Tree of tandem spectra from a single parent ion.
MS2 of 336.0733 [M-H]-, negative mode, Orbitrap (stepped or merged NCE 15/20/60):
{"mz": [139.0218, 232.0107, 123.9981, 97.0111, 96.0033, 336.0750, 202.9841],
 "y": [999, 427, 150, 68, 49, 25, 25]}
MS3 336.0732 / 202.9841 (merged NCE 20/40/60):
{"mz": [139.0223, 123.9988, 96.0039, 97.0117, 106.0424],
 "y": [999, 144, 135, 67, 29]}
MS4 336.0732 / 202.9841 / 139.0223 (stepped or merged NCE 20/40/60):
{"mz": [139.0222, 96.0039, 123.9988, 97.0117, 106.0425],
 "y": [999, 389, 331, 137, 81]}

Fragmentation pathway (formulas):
C16H18NO3S2-, minus C9H11N gives C7H7O3S2-, minus O2S gives C7H7OS-
FORMULA	C16H19NO3S2
SMILES	CC(=O)c1ccc(CCNS(=O)(=O)CCc2ccccc2)s1
